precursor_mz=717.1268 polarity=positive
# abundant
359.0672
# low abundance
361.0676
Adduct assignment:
[2M+H]+
Provide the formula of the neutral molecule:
C15H13F3N2O3S
Instrument:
Bruker timsTOF Pro 2
Energy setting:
20 eV
Collision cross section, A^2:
246.0
